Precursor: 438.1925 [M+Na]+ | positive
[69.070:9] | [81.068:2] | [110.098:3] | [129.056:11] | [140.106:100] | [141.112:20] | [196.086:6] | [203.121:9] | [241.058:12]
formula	C21H29N5O2S
precursor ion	C21H29N5NaO2S+
fragments	140.106 C8H14NO+, 129.056 C7H8NNa+, 69.070 C5H9+
groups	amide, thioether, benzene ring, morpholine
smiles	C1CCC(C(=O)NCCSc2nnc(N3CCOCC3)n2-c2cccc(C)c2)C1
name	N-(2-{[4-(3-methylphenyl)-5-(morpholin-4-yl)-4H-1,2,4-triazol-3-yl]sulfanyl}ethyl)cyclopentanecarboxamide
instrument	Bruker timsTOF Pro 2
collision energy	60 eV
ccs	215.3
